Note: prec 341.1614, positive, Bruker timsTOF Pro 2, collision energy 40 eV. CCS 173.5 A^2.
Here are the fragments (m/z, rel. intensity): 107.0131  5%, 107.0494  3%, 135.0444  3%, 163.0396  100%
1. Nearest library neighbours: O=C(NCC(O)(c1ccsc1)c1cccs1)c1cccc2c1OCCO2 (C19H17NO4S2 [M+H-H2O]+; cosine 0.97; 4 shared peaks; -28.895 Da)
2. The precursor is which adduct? [M+H]+
3. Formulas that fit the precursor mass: C11H20N10OS (-0.3 ppm), C12H26Cl2N6O (-1.2 ppm), C18H20N4O3 (+1.7 ppm); 49 CHNOPSFCl formulas within 10 ppm
4. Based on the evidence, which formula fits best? C18H20N4O3
5. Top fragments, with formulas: 163.0396 C9H7O3+; 107.0131 C6H3O2+
6. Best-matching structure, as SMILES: c1ccc2c(c1C(=O)N1CCC(Nc3cccnn3)CC1)OCCO2
